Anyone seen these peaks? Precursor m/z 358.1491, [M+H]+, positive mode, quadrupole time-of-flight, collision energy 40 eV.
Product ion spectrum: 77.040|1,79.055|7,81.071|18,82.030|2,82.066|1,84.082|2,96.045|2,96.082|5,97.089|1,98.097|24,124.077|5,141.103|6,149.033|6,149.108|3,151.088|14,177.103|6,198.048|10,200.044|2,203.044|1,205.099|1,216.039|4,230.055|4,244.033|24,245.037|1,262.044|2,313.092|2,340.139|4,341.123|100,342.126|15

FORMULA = C15H18F3N5O2
SMILES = NCC1CCCCN1C(=O)c1cc(Cn2ccc(C(F)(F)F)n2)on1
